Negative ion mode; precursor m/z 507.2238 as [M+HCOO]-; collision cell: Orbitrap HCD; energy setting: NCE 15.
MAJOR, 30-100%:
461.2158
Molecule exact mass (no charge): 462.2254
Formula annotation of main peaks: 461.2158 C25H33O8-
Deduce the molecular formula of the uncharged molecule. C25H34O8
Calc. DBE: 9
Metabolite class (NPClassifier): Shikimates and Phenylpropanoids > Diarylheptanoids
Title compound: (2r,3r,4s,5s,6r)-2-[1,7-bis(4-hydroxyphenyl)heptan-3-yloxy]-6-(hydroxymethyl)oxane-3,4,5-triol
Propose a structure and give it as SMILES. OCC1OC(OC(CCCCc2ccc(O)cc2)CCc2ccc(O)cc2)C(O)C(O)C1O
